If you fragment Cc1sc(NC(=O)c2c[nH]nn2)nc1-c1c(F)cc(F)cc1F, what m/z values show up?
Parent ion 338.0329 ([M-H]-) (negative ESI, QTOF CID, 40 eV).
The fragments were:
over 30%:
196.0041 [C9H4F2NS-] 208.0022 223.0151 [C10H5F2N2S-] 230.0541 243.0215 [C10H6F3N2S-] 262.0265
5 to 30%:
144.9923 183.0024 187.9981 [C10H3FNS-] 203.0078 [C10H4FN2S-] 222.0122 235.0143 [C11H5F2N2S-] 242.0200 243.0036 267.0226 268.0174
